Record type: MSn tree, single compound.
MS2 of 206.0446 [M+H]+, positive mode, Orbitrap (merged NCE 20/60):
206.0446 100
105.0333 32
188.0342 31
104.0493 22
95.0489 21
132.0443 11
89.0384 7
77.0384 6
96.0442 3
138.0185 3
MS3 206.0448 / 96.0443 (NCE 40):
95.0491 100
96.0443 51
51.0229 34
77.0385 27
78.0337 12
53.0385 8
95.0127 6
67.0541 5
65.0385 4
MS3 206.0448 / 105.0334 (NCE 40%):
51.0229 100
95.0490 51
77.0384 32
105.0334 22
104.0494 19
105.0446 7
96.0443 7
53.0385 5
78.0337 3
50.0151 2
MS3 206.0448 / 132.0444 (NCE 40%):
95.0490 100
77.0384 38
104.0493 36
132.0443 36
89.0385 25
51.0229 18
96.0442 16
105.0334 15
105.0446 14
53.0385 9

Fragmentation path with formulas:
C10H8NO4+, minus C5H2O3 gives C5H6NO+
C10H8NO4+, minus C2H2O3 gives C8H6NO+
Q: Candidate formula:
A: C10H7NO4
Q: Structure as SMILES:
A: O=C(O)c1ccc(-c2ccco2)[nH]c1=O
